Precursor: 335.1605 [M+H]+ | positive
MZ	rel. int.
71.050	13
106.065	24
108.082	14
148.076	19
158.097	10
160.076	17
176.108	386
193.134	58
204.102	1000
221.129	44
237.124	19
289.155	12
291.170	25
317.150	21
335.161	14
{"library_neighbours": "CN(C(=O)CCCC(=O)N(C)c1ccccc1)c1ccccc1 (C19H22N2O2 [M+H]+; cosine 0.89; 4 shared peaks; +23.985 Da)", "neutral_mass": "334.1529", "candidate_formulas": "C16H28FO2PS (+0.2 ppm), C17H22N2O5 (+1.1 ppm), C15H24F2N2O2S (+1.7 ppm), C13H23F5N2S (+9.0 ppm); 50 CHNOPSFCl formulas within 10 ppm", "formula": "C17H22N2O5", "fragments": "204.102 C12H14NO2+; 193.134 C11H17N2O+; 176.108 C11H14NO+", "groups": "carboxylic acid; amide; benzene ring", "smiles": "C(=O)(NCc1cccc(NC(=O)C2CCCO2)c1)C(C)(C)C(=O)O", "instrument": "Bruker timsTOF Pro 2", "collision_energy": "20 eV", "ccs": "179.1"}
